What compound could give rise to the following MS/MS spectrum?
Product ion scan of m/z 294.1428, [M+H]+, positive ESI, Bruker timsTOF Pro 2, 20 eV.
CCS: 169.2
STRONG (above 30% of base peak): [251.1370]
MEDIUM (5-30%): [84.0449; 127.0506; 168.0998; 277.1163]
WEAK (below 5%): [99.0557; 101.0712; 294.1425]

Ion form [M+H]+; neutral M computed as 294.1428 - 1.0073 = 293.1355.
Got 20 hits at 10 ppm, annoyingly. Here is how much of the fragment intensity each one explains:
C13H22F2NO2P -0.3 ppm, 75%
C12H18F3N3O2 +1.4 ppm, 100%
C10H15N9O2 +2.2 ppm, 100%
C10H23N5OS2 +3.8 ppm, 78%
C15H17F2N3O +5.3 ppm, 78%
C12H18F3N3O2 or C10H15N9O2? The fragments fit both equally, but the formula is C12H18F3N3O2 (+1.4 ppm, RDBE 4).
The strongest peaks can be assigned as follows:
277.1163 C12H16F3N2O2+, loss of ammonia (H3N)
251.1370 C11H18F3N2O+, loss of isocyanic acid (CHNO)
168.0998 C7H13F3N+, loss of C5H6N2O2
127.0506 C5H7N2O2+, loss of C7H12F3N
99.0557 C4H7N2O+, loss of C8H12F3NO
84.0449 C4H6NO+, loss of C8H13F3N2O
What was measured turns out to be NC(=O)NC1(C(=O)NC2CCC(C(F)(F)F)CC2)CC1, i.e. C12H18F3N3O2.
